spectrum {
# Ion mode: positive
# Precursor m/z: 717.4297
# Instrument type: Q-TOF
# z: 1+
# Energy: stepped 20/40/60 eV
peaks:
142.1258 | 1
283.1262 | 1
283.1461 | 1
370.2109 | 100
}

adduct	[2M+Na]+
formula	C19H29N3O3
fragments	370.2109 C19H29N3NaO3+
